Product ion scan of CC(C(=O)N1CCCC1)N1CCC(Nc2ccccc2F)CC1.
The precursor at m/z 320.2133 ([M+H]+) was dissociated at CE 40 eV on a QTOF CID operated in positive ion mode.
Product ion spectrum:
221.146:39 164.088:100 145.065:3 112.112:19 110.097:65 98.096:6 84.081:67 81.070:7
CCS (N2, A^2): 181.7
